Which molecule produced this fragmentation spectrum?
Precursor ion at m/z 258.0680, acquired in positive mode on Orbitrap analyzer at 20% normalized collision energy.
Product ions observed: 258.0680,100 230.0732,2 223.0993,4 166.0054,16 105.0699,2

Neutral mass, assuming [M+H]+: 258.0680 - 1.0073 = 257.0607 Da.
Against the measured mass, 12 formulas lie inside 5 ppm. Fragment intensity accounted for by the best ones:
C15H12ClNO -0.1 ppm, 100%
C14H12NO2P +0.6 ppm, 83%
C8H11F4N3S -1.0 ppm, 73%
C5H10ClF2N7O +1.5 ppm, 100%
Result: C15H12ClNO (-0.1 ppm, RDBE 10). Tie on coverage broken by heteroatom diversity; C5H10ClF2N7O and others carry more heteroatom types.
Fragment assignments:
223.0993 C15H13NO+, loss of a chlorine radical (Cl)
166.0054 C8H5ClNO+, loss of C7H8
Likely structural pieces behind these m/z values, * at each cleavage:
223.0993 *c1ccc2c(c1)OCC(c1ccc(C)cc1)=N2
166.0054 *C1=Nc2ccc(Cl)cc2OC1
Formula C15H12ClNO - structure Cc1ccc(C2=Nc3ccc(Cl)cc3OC2)cc1.
